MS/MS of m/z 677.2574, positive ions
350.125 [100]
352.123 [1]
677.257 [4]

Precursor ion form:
[2M+Na]+
Exact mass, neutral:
327.1350
Determine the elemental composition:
C15H22ClN3O3
MS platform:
Bruker timsTOF Pro 2
CE:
20 eV
CCS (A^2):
265.6
